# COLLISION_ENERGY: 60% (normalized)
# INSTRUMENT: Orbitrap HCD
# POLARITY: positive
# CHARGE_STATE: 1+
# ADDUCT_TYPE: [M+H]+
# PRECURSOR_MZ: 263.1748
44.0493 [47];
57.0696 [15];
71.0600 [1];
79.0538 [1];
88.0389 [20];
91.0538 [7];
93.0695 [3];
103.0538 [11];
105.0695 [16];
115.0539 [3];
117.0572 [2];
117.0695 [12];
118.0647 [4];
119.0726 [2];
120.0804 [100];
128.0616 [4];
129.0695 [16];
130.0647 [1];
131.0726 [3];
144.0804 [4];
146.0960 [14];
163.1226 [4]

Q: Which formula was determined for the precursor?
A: C15H23N2O2+
Q: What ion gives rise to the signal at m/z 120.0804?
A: C8H10N+
Q: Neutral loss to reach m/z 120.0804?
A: C7H13NO2
Q: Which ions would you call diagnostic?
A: 91.0538 = benzyl/tropylium, 57.0696 = butyl cation
Q: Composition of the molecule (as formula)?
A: C15H22N2O2
Q: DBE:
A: 6
Q: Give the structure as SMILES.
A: CC(C)(C)OC(=O)N1CCNCC1c1ccccc1
